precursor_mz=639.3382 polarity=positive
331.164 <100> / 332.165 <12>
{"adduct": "[2M+Na]+", "neutral_mass": "308.1736", "formula": "C16H24N2O4", "instrument": "Bruker timsTOF Pro 2", "collision_energy": "20 eV", "ccs": "258.4"}
